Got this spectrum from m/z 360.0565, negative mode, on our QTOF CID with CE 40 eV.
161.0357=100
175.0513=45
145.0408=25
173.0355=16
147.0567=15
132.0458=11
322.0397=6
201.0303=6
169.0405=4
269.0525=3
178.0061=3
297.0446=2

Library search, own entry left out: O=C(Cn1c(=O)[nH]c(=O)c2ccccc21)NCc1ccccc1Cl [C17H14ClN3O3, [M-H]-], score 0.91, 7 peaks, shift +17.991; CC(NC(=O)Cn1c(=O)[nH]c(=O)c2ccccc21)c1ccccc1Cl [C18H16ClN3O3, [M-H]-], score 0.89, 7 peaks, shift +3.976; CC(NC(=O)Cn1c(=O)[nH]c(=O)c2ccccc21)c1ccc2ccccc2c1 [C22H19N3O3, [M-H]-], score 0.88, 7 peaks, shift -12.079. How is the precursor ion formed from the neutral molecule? [M-H]-. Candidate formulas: C17H13ClFN3O3 (+2.3 ppm), C16H13FN3O4P (+2.8 ppm), C10H9F6N5O3 (+7.8 ppm), C16H10F3N5S (+8.0 ppm); 122 CHNOPSFCl formulas within 10 ppm. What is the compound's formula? C17H13ClFN3O3. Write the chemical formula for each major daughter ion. 175.0513 C9H7N2O2-; 161.0357 C8H5N2O2-; 145.0408 C8H5N2O-. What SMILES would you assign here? c1(F)cc(Cl)ccc1CNC(=O)Cn1c(=O)[nH]c(=O)c2ccccc21.
